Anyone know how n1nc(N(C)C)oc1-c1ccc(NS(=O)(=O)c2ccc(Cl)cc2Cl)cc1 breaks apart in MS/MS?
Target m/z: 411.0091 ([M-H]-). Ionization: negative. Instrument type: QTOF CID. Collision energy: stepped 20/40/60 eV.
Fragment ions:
116.037/5
117.045/8
144.961/7
189.045/8
208.923/12
225.022/9
260.999/10
288.983/4
324.961/45
338.963/8
395.987/3
411.010/100
